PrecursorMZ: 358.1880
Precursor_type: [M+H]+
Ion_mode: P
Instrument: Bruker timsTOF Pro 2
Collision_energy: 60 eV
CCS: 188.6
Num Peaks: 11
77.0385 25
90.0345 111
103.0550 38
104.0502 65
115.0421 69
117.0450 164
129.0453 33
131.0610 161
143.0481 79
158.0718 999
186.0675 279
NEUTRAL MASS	357.1801
PRECURSOR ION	C18H24N5O3+
FRAGMENTS	186.0675 C10H8N3O+; 158.0718 C9H8N3+; 131.0610 C8H7N2+; 117.0450 C7H5N2+; 90.0345 C6H4N+
DIAGNOSTIC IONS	77.0385 = phenyl
FORMULA	C18H23N5O3
RDBE	10
GROUPS	amide, lactam, methoxy, benzene ring
NAME	1-(2-methoxyethyl)-4-[4-(1-methyl-1H-1,2,4-triazol-3-yl)benzoyl]-1,4-diazepan-2-one
SMILES	COCCN1CCCN(C(=O)c2ccc(-c3ncn(C)n3)cc2)CC1=O
